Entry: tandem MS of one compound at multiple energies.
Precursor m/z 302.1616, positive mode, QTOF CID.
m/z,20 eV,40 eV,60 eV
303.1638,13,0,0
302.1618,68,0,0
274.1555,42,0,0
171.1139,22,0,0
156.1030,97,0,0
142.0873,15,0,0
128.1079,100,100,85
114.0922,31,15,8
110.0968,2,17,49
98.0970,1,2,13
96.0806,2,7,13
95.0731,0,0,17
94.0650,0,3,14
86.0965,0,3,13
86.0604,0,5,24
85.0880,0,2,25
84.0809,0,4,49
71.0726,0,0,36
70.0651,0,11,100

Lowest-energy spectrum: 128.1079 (C7H14NO+) on top. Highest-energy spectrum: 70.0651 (C4H8N+) on top.
Adduct: [M+H]+
Formula: C15H19N5O2
Smiles: CC1CN(C(=O)Cn2nnc(-c3ccccc3)n2)CC(C)O1
Name: 1-(2,6-dimethylmorpholin-4-yl)-2-(5-phenyl-2H-1,2,3,4-tetrazol-2-yl)ethan-1-one
